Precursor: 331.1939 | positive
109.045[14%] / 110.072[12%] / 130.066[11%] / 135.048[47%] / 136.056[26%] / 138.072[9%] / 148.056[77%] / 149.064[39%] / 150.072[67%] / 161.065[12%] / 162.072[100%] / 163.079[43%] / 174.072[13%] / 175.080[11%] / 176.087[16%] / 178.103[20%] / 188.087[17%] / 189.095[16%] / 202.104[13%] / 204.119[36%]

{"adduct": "[M+H]+", "candidate_formulas": "C15H24F2N4O2 (-0.3 ppm), C20H27ClN2 (+1.1 ppm), C18H23FN4O (+3.1 ppm), C9H27ClN8O3 (-8.6 ppm); 28 CHNOPSFCl formulas within 10 ppm", "formula": "C18H23FN4O", "precursor_ion": "C18H24FN4O+", "fragments": "162.072 C10H9FN+; 150.072 C9H9FN+; 148.056 C9H7FN+", "diagnostic_ions": "109.045 = fluorobenzyl", "groups": "alcohol, aniline nitrogen, benzene ring, piperidine, pyrimidine, aryl fluoride", "smiles": "Cc1nccc(NC(C)c2cc(F)ccc2N2CCC(O)CC2)n1", "name": "1-(4-fluoro-2-{1-[(2-methylpyrimidin-4-yl)amino]ethyl}phenyl)piperidin-4-ol", "instrument": "Bruker timsTOF Pro 2", "collision_energy": "60 eV", "ccs": "181.0"}
